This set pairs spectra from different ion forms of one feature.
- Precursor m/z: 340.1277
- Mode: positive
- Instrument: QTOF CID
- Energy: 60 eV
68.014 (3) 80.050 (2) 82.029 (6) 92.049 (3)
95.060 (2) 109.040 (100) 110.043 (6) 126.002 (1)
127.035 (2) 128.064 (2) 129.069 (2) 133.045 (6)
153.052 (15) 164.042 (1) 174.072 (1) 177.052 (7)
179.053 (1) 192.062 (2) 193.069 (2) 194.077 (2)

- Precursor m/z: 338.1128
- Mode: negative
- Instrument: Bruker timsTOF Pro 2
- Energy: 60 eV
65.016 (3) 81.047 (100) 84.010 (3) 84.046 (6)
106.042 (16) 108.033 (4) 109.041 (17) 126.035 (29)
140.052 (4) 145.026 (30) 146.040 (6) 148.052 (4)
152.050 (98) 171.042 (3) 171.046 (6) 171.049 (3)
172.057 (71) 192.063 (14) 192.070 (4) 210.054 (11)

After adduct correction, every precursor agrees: 339.1204 from 340.1277 as [M+H]+; 339.1201 from 338.1128 as [M-H]-.
What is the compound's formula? C16H16F3N3O2. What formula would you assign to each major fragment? from the [M-H]- precursor, 210.054 C11H7F3N-, 192.063 C11H8F2N-, 145.026 C7H4F3-, 109.041 C5H5N2O-, 84.046 C4H6NO-. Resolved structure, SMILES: n1cc(C(=O)N2CC(O)CC2c2cccc(C(F)(F)F)c2)c(C)[nH]1.
